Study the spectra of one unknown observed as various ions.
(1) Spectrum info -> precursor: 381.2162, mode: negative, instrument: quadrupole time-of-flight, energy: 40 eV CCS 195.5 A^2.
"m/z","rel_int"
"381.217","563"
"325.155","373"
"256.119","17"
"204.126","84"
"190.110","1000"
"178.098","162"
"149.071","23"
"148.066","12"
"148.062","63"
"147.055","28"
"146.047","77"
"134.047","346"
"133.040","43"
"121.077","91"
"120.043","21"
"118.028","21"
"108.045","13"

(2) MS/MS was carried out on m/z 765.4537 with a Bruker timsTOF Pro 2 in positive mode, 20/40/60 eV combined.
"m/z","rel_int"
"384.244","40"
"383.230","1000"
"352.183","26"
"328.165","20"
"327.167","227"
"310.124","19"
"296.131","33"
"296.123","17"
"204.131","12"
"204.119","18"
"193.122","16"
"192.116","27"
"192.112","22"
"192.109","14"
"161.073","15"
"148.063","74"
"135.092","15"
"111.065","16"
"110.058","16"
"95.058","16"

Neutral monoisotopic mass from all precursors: 382.2235 from 381.2162 as [M-H]-; 382.2232 from 765.4537 as [2M+H]+.
formula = C19H26N8O
fragments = from the [M-H]- precursor, 325.155 C15H17N8O-, 190.110 C9H12N5-, 178.098 C9H12N3O-, 134.047 C5H4N5-, 121.077 C7H9N2-
smiles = CN1C(=O)CC(CNc2ncnc3c2cnn3C(C)(C)C)C1c1cnn(C)c1
